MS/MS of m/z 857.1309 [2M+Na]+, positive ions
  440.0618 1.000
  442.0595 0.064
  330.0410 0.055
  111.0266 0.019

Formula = C20H19NO5S2
Fragments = 330.0410 C14H13NNaO5S+
Name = N-(1,1-dioxo-1lambda6-thiolan-3-yl)-N-[(3-methylthiophen-2-yl)methyl]-2-oxo-2H-chromene-3-carboxamide
Smiles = Cc1ccsc1CN(C(=O)c1cc2ccccc2oc1=O)C1CCS(=O)(=O)C1
Instrument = Bruker timsTOF Pro 2
Collision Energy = 20/40/60 eV combined
Ccs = 280.9
